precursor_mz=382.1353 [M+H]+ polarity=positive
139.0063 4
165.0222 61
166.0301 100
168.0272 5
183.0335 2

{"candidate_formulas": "C18H24ClN3O2S (+0.7 ppm), C14H27Cl2F2NO4 (-1.3 ppm), C27H15N3 (+3.7 ppm); 118 CHNOPSFCl formulas within 10 ppm", "formula": "C18H24ClN3O2S", "smiles": "CC1CCCC(NC(=O)CS(=O)Cc2cn3cc(Cl)ccc3n2)C1C", "instrument": "Bruker timsTOF Pro 2", "collision_energy": "40 eV", "ccs": "193.7"}
